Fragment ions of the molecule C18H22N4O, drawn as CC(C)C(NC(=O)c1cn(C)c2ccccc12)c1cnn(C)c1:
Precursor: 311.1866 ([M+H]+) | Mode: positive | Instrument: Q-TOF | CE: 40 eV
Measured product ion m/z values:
83.061 5 C4H7N2+
95.061 45 C5H7N2+
96.081 4
109.077 7
110.097 4
132.082 4 C9H10N+
137.108 100 C8H13N2+
158.061 32 C10H8NO+
